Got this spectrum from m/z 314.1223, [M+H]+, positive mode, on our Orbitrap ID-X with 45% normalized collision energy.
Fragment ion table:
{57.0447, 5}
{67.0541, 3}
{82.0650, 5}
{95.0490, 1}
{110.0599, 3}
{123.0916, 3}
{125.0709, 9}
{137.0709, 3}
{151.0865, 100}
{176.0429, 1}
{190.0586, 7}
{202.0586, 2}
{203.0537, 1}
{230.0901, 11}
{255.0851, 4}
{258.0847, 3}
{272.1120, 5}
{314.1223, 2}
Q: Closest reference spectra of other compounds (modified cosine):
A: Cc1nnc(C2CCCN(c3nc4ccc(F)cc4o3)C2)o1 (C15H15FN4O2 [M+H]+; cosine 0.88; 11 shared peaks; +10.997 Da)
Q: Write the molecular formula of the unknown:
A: C13H14F3N5O
Q: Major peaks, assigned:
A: 230.0901 C10H11F3N3+, 151.0865 C8H11N2O+, 125.0709 C6H9N2O+
Q: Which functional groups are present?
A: piperidine, pyrimidine, trifluoromethyl
Q: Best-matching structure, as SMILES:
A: Cc1nnc(C2CCCN(c3nccc(C(F)(F)F)n3)C2)o1
